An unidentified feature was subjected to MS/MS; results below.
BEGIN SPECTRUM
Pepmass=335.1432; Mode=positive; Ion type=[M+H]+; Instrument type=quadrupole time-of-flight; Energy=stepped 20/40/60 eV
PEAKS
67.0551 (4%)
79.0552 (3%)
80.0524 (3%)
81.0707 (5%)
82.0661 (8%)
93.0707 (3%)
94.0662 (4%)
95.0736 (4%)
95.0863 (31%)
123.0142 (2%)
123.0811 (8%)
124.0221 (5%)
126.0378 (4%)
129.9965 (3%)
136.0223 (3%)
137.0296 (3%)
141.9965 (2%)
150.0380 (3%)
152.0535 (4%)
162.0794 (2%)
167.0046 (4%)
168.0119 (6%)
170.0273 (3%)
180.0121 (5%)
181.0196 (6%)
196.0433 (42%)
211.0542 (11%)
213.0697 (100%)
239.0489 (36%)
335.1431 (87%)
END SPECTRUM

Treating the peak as [M+H]+ leaves a neutral of 335.1432 - 1.0073 = 334.1359 Da.
The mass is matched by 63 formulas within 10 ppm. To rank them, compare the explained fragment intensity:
C17H22N2O3S +2.4 ppm, 99%
C12H23ClN6OS +5.0 ppm, 99%
C11H23N6O2PS +5.5 ppm, 99%
C14H20F2N2O5 +5.7 ppm, 86%
Rather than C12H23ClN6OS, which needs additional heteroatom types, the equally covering C17H22N2O3S is selected (+2.4 ppm, RDBE 8).
Sub-formulas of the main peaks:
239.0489 C10H11N2O3S+, loss of C7H12
196.0433 C9H10NO2S+, loss of C8H13NO
181.0196 C8H7NO2S+, loss of C9H16NO
168.0119 C7H6NO2S+, loss of C10H17NO
123.0811 C8H11O+, loss of C9H12N2O2S
95.0863 C7H11+, loss of C10H12N2O3S
82.0661 C5H8N+, loss of C12H15NO3S
Rough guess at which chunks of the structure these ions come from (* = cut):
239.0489 *C(=O)N1CCC(c2ncc(C(=O)O)s2)CC1
196.0433 *CCC(CC*)c1ncc(C(=O)O)s1
123.0811 *C(=O)CC1=CCCCC1
95.0863 *CC1=CCCCC1
The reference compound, C1CC(c2ncc(C(=O)O)s2)CCN1C(=O)CC1=CCCCC1, has the formula C17H22N2O3S.
